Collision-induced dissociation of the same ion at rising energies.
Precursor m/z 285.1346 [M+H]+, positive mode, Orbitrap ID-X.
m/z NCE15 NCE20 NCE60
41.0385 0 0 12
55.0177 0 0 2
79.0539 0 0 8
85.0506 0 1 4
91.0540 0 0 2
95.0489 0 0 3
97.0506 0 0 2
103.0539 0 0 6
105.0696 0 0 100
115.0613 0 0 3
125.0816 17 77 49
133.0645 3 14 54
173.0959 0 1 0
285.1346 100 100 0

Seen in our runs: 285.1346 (C15H17N4O2+) tops the low-energy scan, 105.0696 (C8H9+) tops the high-energy scan.
Q: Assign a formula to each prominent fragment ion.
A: 133.0645 C9H9O+, 125.0816 C5H9N4+, 105.0696 C8H9+, 41.0385 C3H5+
Q: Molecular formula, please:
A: C15H16N4O2
Q: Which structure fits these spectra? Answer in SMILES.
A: O=C(Nc1nncn1C1CC1)C1CCOc2ccccc21
